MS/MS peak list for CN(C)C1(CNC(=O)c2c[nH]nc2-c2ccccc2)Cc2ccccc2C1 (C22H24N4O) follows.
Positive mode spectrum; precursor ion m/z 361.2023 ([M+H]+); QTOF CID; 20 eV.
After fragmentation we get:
129.070 45 "C10H9+"
171.056 65 "C10H7N2O+"
200.082 20 "C11H10N3O+"
316.145 60 "C20H18N3O+"
361.203 100 "C22H25N4O+"
CCS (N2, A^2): 188.5
